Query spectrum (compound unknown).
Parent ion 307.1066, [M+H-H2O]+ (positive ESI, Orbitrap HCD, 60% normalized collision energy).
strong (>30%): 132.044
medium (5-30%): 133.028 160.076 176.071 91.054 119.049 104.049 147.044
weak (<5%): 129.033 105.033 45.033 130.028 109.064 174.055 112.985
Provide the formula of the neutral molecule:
C18H16N2O4
Best-matching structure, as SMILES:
O=C1c2ccccc2C(O)N1CCN1C(=O)c2ccccc2C1O
